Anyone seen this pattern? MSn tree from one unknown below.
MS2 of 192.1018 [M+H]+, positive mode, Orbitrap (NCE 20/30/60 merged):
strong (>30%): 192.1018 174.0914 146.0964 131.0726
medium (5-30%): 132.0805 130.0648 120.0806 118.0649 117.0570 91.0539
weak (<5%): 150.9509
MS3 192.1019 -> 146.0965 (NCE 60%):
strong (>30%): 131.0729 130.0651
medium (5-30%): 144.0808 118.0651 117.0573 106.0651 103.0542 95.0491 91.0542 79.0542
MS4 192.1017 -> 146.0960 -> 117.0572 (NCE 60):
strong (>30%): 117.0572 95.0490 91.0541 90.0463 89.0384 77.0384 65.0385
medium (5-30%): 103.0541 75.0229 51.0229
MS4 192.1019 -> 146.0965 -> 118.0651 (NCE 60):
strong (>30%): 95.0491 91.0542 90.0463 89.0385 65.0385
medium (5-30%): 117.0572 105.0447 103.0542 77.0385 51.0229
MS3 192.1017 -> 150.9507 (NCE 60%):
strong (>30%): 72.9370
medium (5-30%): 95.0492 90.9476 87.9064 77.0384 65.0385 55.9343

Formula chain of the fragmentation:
C11H14NO2+ -(CH2O2)-> C10H12N+ -(C2H5)-> C8H7N+
C11H14NO2+ -(CH2O2)-> C10H12N+ -(C2H4)-> C8H8N+
1. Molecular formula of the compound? C11H13NO2
2. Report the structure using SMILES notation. CN1CC(C(=O)O)Cc2ccccc21
